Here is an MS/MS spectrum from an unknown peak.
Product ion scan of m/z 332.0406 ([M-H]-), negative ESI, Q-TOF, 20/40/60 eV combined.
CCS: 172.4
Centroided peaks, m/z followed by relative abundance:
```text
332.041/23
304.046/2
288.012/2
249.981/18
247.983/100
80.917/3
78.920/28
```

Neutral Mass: 333.0477
Precursor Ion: C15H15BrN3O-
Formula: C15H16BrN3O
Smiles: OC1CC(CNc2ccnc(-c3ccc(Br)cc3)n2)C1
